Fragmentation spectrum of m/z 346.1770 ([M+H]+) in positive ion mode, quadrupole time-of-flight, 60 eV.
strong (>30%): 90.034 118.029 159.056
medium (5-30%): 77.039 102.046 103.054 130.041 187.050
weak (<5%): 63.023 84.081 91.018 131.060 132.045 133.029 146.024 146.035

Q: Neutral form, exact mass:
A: 345.1689
Q: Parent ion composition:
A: C18H24N3O4+
Q: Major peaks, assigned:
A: 187.050 C10H7N2O2+, 159.056 C9H7N2O+, 118.029 C7H4NO+, 90.034 C6H4N+, 84.081 C5H10N+, 77.039 C6H5+
Q: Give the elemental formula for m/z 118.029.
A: C7H4NO+
Q: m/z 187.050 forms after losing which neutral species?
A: C8H17NO2
Q: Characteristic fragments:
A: 77.039 = phenyl
Q: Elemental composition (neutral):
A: C18H23N3O4
Q: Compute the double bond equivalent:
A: 9
Q: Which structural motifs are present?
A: amide, methoxy, benzene ring, morpholine
Q: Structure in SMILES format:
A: COCC1CN(C(=O)c2cccc(-c3nnc(C)o3)c2)CC(C)(C)O1
